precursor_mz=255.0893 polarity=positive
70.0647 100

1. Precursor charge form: [M+H]+
2. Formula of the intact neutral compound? C12H15ClN2O2
3. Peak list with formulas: 70.0647 C4H8N+
4. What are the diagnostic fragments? 70.0647 = pyrrolinium (proline/pyrrolidine immonium)
5. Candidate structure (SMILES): COc1ccc(Cl)cc1NC(=O)C1CCCN1
6. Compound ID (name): N-(2-Methoxy-5-chlorophenyl)-L-prolinamide
7. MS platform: Orbitrap ID-X
8. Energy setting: NCE 60
